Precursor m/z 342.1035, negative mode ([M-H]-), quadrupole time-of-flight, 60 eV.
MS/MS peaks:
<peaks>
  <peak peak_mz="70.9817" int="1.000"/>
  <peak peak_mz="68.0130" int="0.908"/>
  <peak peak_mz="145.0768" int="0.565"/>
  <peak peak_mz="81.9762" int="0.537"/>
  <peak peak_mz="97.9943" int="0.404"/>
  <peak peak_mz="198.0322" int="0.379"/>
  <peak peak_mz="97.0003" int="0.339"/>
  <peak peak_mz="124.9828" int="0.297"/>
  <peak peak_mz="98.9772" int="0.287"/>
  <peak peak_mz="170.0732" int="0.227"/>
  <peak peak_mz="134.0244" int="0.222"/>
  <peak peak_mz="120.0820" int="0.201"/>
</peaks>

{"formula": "C16H17N5O2S", "rdbe": "11", "smiles": "CCc1ccccc1NC(=O)CN(C)c1nnc(-c2ccon2)s1"}
